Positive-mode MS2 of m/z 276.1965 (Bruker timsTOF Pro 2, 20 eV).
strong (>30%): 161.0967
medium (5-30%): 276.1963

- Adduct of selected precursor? [M+H]+
- Which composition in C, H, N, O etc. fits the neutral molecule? C17H25NO2
- Tentative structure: CC1(C)Cc2cccc(CNCC3(CCO)CC3)c2O1
